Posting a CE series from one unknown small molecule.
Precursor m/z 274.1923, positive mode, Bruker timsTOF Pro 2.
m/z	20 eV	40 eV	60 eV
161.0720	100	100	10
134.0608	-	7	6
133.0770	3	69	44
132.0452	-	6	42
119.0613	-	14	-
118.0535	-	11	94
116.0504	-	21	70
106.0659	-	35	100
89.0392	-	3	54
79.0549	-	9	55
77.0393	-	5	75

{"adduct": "[M+H]+", "formula": "C16H23N3O", "smiles": "CCC1(CNCc2c[nH]nc2-c2ccc(C)o2)CCC1"}
